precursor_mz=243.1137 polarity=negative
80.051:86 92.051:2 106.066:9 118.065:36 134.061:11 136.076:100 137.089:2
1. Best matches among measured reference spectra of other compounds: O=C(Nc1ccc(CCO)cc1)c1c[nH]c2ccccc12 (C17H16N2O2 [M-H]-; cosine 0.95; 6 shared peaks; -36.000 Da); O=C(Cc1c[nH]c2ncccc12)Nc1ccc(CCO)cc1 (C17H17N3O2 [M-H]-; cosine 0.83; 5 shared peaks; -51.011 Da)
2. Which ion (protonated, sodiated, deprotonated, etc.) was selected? [M-H]-
3. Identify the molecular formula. C14H16N2O2
4. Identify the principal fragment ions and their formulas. 136.076 C8H10NO-; 134.061 C8H8NO-; 118.065 C8H8N-; 106.066 C7H8N-; 80.051 C5H6N-
5. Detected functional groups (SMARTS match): amide, alcohol, benzene ring
6. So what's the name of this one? N-[4-(2-hydroxyethyl)phenyl]-2-methyl-1H-pyrrole-3-carboxamide
7. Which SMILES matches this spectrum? Cc1[nH]ccc1C(=O)Nc1ccc(CCO)cc1
8. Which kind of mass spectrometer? Bruker timsTOF Pro 2
9. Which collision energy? 40 eV
10. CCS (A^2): 163.5
